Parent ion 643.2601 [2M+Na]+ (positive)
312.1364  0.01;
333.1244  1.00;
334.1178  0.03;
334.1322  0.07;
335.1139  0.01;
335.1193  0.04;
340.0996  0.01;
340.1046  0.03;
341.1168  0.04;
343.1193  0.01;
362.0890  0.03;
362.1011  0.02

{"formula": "C15H22N2O3S", "fragments": "333.1244 C15H22N2NaO3S+", "instrument": "Bruker timsTOF Pro 2", "collision_energy": "20 eV", "ccs": "254.5"}
